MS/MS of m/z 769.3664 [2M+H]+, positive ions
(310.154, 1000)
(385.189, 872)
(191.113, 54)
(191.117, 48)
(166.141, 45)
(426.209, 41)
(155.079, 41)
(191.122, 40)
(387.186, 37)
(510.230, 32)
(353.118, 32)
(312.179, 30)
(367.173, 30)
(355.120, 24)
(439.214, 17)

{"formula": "C20H24N4O4", "name": "2-{[4-(3-cyclohexyl-1-methyl-1H-pyrazole-4-amido)phenyl]formamido}acetic acid", "smiles": "Cn1cc(C(=O)Nc2ccc(C(=O)NCC(=O)O)cc2)c(C2CCCCC2)n1", "instrument": "Bruker timsTOF Pro 2", "collision_energy": "40 eV", "ccs": "278.1"}
